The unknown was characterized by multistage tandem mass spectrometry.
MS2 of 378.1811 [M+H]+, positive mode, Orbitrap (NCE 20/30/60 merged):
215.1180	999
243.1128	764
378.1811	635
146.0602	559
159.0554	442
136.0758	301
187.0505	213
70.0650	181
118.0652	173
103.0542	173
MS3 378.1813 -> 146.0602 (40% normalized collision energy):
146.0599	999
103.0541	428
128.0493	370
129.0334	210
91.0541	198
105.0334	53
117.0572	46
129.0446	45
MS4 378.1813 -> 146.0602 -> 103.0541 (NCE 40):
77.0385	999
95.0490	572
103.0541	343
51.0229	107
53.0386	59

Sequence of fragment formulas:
C22H24N3O3+ -(C13H16N2O2)-> C9H8NO+ -(CHNO)-> C8H7+
1. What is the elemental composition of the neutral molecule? C22H23N3O3
2. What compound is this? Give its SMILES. CC(C)Cn1nc(CC(=O)NCC(=O)c2ccccc2)c2ccccc2c1=O
3. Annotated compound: EiM08-38448
